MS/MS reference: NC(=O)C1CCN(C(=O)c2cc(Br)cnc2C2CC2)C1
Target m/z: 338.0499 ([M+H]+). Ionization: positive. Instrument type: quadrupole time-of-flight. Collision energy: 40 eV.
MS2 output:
{"mz": [90.0469, 98.0609, 116.0497, 117.0581, 144.0449, 145.0535, 194.9695, 195.9772, 223.9713, 226.9793], "int": [30, 20, 65, 1000, 25, 425, 26, 275, 610, 28], "ann": ["", "C5H8NO+", "C8H6N+", "C8H7N+", "C9H6NO+", "C9H7NO+", "C8H6BrN+", "C8H7BrN+", "C9H7BrNO+", ""]}
